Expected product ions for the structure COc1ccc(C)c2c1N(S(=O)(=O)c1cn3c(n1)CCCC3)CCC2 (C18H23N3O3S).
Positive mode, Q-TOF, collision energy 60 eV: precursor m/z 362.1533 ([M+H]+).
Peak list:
s (over 30%):
162.0920 [C10H12NO+]
m (5 to 30%):
117.0701 [C9H9+] 145.0653 [C10H9O+] 147.0681 [C9H9NO+] 177.1151 [C11H15NO+]
w (up to 5%):
134.0603 [C8H8NO+] 144.0809 [C10H10N+] 146.0622
